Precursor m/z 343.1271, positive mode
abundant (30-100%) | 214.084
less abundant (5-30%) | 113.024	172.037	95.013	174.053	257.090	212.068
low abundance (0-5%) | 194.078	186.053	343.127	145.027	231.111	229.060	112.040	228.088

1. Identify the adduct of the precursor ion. [M+H]+
2. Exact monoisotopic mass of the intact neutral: 342.1191
3. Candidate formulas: C11H15FN8O4 (-0.6 ppm), C16H17F3N2O3 (+2.0 ppm), C13H21ClF6O (+3.8 ppm), C19H14N6O (-9.0 ppm), C15H25ClF2O2S (-9.8 ppm); 78 CHNOPSFCl formulas within 10 ppm
4. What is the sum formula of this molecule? C16H17F3N2O3
5. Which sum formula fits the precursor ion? C16H18F3N2O3+
6. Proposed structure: O=C(O)C1(C(=O)NC2CCN(c3ccc(C(F)(F)F)cc3)C2)CC1
7. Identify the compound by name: 1-({1-[4-(trifluoromethyl)phenyl]pyrrolidin-3-yl}carbamoyl)cyclopropane-1-carboxylic acid
8. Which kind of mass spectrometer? Bruker timsTOF Pro 2
9. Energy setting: 40 eV
10. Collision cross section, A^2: 178.4
